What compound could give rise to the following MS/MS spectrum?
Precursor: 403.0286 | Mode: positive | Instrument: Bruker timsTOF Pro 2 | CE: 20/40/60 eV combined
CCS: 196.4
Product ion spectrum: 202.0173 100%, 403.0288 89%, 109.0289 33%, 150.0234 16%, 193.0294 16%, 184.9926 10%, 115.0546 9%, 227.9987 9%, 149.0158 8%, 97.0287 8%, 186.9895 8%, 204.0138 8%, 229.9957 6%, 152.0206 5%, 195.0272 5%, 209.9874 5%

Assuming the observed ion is [M+H]+, M is 403.0286 - 1.0073 = 402.0213 Da.
Within 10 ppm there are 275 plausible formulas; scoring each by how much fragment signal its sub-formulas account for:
C12H11N4O10P +0.1 ppm, 100%
C17H5F3N4O5 +0.3 ppm, 100%
C9H16Cl2N8O2S2 -0.4 ppm, 100%
C9H7ClF4N8O4 -0.4 ppm, 100%
C16H16Cl2N2O4S +1.3 ppm, 100%
Same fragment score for C16H16Cl2N2O4S and C12H11N4O10P; reported formula C16H16Cl2N2O4S (error +1.3 ppm, RDBE 9).
With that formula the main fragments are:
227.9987 C10H8Cl2NO+, loss of C6H9NO3S
202.0173 C7H8NO4S+, loss of C9H9Cl2N
184.9926 C9H7Cl2+, loss of C7H10N2O4S
115.0546 C9H7+, loss of C7H10Cl2N2O4S
109.0289 C6H5O2+, loss of C10H12Cl2N2O2S
Annotation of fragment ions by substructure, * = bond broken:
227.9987 *C(=O)N1CCc2c(Cl)cc(Cl)cc2C1
202.0173 *C(=O)c1cc(S(=O)(=O)NC)oc1C
184.9926 *CCc1c(Cl)cc(Cl)cc1C*
109.0289 *C(=O)c1cc(*)oc1C
Our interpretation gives 4-(5,7-dichloro-1,2,3,4-tetrahydroisoquinoline-2-carbonyl)-N,5-dimethylfuran-2-sulfonamide (C16H16Cl2N2O4S): CNS(=O)(=O)c1cc(C(=O)N2CCc3c(Cl)cc(Cl)cc3C2)c(C)o1
